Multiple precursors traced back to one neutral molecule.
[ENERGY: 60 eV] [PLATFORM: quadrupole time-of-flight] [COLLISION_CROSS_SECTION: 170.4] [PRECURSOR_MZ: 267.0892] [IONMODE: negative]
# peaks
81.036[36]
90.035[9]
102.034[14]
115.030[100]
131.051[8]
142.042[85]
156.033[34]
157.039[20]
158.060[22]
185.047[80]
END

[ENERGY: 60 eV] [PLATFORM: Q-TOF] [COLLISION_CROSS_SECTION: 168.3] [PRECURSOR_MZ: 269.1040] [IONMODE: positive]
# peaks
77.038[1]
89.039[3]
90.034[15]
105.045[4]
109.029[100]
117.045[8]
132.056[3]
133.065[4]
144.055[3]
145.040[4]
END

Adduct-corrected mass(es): 268.0965 from 267.0892 as [M-H]-, 268.0967 from 269.1040 as [M+H]+.
1. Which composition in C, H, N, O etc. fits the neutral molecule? C14H12N4O2
2. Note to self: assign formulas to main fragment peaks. from the [M+H]+ precursor, 144.055 C8H6N3+; 109.029 C6H5O2+; 90.034 C6H4N+
3. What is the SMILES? Cc1ccc(C(=O)Nc2cccc(-c3nnc[nH]3)c2)o1
